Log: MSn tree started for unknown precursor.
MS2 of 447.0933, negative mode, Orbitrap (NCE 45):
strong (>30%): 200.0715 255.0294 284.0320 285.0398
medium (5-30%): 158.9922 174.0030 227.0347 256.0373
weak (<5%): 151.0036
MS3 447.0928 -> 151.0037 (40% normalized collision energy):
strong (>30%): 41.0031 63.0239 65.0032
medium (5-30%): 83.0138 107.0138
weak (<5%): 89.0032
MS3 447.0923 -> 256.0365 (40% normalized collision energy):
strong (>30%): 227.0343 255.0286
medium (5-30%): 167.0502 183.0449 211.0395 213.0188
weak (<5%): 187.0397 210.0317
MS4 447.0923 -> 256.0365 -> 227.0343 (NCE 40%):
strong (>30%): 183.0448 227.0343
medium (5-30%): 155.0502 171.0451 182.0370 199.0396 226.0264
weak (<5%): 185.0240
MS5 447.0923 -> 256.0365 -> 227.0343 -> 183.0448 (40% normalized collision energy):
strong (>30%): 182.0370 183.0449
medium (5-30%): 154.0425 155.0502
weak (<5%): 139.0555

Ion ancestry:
C21H19O11- -(C7H11O6)-> C14H8O5- -(CHO)-> C13H7O4- -(CO2)-> C12H7O2-
{"adduct": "[M-H]-", "formula": "C21H20O11", "class": "Flavonoid glycosides", "smiles": "O=c1c(OC2OC(CO)C(O)C(O)C2O)c(-c2ccc(O)cc2)oc2cc(O)cc(O)c12", "name": "Astragalin", "reported_from": "Camellia sinensis, Phaseolus vulgaris and 535 more"}
